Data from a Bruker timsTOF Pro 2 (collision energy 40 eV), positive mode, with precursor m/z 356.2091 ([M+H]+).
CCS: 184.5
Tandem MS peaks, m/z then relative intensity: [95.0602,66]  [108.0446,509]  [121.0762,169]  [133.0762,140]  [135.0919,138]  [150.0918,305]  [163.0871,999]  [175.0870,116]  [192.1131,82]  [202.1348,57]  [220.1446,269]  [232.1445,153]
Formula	C19H25N5O2
Groups	amide; lactam; imidazole
Smiles	Cc1[nH]ccc1C(=O)NCC1CCC(=O)N(C2CC2)C1c1nccn1C
